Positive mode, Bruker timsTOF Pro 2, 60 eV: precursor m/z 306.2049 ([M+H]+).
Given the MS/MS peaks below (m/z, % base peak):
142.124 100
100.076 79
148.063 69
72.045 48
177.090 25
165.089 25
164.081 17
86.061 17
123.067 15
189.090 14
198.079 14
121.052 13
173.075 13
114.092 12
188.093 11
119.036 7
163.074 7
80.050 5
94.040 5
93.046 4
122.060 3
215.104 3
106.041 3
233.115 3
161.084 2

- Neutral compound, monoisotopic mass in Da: 305.1964
- Assign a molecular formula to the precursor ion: C14H24N7O+
- Major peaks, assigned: 148.063 C6H6N5+; 142.124 C8H16NO+; 100.076 C5H10NO+
- formula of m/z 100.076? C5H10NO+
- Which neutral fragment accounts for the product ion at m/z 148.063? C8H18N2O
- Formula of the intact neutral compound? C14H23N7O
- What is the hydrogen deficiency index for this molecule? 7
- Which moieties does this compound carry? amide, aniline nitrogen, pyrazole, pyrimidine
- Write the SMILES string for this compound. CCN(CC)C(=O)CCCNc1nc(N)c2cnn(C)c2n1
